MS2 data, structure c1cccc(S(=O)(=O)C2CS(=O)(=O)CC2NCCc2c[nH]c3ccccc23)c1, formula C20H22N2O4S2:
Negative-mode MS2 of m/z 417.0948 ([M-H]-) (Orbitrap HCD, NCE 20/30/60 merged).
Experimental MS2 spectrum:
dominant (30-100%): m/z 141.001	185.107
intermediate (5-30%): m/z 63.962	64.970	78.985	120.044	129.057	159.092	167.016	250.097
minor (0-5%): m/z 41.998	93.034	117.045	130.065	147.055	353.131	417.094
